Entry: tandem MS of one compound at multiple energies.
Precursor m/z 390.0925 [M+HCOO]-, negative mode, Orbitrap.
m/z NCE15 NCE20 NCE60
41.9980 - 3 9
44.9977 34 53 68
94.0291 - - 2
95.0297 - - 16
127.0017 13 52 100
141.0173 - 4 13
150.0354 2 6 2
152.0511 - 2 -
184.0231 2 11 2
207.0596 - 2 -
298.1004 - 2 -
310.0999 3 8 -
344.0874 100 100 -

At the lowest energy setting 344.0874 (C17H15FN3O2S-) is the base peak; at the highest, 127.0017 (C6H4FS-) is.
Fragments	344.0874 C17H15FN3O2S-; 141.0173 C7H6FS-; 127.0017 C6H4FS-; 95.0297 C6H4F-
Formula	C17H16FN3O2S
Smiles	Cn1nccc1-c1ccc(CNC(=O)CSc2ccc(F)cc2)o1
